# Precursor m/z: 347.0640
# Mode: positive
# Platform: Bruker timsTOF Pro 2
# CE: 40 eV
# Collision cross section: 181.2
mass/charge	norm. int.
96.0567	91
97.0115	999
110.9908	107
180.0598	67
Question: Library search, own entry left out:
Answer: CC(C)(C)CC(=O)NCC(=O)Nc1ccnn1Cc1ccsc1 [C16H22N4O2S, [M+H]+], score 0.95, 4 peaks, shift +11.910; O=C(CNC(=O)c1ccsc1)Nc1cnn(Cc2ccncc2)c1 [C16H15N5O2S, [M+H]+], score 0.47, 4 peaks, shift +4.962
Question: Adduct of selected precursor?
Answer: [M+H]+
Question: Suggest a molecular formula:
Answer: C15H14N4O2S2
Question: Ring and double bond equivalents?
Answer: 11
Question: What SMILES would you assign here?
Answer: O=C(CNC(=O)c1ccsc1)Nc1ccnn1Cc1ccsc1
